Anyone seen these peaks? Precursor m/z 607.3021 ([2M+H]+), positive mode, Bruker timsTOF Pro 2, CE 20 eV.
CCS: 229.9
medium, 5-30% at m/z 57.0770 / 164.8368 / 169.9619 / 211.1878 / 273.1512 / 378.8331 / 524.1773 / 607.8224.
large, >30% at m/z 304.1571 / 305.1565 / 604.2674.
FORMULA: C17H21NO4
PRECURSOR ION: C34H43N2O8+
FRAGMENTS: 304.1571 C17H22NO4+
SMILES: COC1(C(=O)N2CCC(c3ccccc3C(=O)O)CC2)CC1
